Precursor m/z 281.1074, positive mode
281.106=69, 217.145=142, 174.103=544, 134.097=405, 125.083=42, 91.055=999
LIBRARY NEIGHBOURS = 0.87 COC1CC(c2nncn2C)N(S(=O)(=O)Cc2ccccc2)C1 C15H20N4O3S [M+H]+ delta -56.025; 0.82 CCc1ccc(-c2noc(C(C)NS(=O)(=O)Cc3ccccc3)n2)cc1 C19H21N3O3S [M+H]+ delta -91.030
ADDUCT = [M+H]+
FORMULA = C12H16N4O2S
SMILES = CN(Cc1ncnn1C)S(=O)(=O)Cc1ccccc1
INSTRUMENT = Bruker timsTOF Pro 2
COLLISION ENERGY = 20 eV
CCS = 158.0
